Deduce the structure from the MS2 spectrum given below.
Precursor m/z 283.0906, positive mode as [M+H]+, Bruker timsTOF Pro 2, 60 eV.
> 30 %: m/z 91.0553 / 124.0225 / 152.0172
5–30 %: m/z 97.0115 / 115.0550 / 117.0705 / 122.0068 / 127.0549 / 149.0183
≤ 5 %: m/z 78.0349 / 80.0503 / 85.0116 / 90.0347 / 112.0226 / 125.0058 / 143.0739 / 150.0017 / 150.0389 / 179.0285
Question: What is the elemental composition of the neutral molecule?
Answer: C16H14N2OS
Question: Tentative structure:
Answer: Cc1cc2c(=O)[nH]c(C3CC3c3ccccc3)nc2s1
